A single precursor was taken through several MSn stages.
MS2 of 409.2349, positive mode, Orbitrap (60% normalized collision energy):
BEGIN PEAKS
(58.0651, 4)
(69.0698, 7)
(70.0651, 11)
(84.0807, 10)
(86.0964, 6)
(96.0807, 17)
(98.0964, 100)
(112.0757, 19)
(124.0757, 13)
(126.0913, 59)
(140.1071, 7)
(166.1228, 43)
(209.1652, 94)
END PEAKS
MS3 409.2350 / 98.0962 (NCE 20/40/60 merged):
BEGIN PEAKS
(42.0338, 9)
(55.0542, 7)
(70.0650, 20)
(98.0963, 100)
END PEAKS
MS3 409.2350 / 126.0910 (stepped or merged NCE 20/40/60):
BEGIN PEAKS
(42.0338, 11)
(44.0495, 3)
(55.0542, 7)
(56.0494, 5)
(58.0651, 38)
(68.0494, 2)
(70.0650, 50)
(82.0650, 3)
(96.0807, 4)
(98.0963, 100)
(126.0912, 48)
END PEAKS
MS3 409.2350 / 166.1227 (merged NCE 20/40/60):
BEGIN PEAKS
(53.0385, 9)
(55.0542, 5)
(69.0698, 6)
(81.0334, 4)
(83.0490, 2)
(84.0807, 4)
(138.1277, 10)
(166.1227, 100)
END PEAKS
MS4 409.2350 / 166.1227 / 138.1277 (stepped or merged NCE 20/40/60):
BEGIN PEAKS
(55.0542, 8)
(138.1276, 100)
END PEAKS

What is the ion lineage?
C22H29N6O2+, minus C16H17N5O2 gives C6H12N+
C22H29N6O2+, minus C15H17N5O gives C7H12NO+
C22H29N6O2+, minus C12H13N5O gives C10H16NO+, minus CO gives C9H16N+
PRECURSOR_TYPE:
[M+H]+
What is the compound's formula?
C22H28N6O2
Connectivity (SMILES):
Cn1c(=O)c2ccccc2n2c(CN3CCC(C(=O)N4CCCCC4)CC3)nnc12
